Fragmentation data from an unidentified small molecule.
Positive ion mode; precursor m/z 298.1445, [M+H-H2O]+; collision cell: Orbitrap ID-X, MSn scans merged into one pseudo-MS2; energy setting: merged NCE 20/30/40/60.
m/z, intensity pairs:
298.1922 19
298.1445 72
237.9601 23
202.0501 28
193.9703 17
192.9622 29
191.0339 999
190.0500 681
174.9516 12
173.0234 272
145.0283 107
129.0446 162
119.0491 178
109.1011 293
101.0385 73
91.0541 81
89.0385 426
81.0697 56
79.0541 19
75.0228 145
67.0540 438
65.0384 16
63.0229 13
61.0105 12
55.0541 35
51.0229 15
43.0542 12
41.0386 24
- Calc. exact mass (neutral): 315.1471
- Precursor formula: C18H20NO3+
- Which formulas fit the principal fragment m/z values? 190.0500 C10H8NO3+, 109.1011 C8H13+, 67.0540 C5H7+
- The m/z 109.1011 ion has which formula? C8H13+
- The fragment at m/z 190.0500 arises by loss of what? C8H12
- Identify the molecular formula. C18H21NO4
- Total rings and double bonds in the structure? 9
- Which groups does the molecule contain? amide, alcohol, benzene ring
- Structural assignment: O=C(NCC1(O)CCCCCC1)c1cc2ccccc2oc1=O
